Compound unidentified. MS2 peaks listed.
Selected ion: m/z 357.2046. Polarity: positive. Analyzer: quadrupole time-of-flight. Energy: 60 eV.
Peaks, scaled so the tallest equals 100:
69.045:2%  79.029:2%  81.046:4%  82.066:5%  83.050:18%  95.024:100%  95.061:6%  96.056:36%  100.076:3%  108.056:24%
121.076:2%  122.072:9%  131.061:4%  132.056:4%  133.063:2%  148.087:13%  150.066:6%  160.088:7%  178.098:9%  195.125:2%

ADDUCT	[M+H]+
FORMULA	C18H24N6O2
GROUPS	amide, aniline nitrogen, pyrazole, pyrimidine
SMILES	O=C(NC1CCOCC1Nc1ccncn1)c1ccnn1C1CCCC1
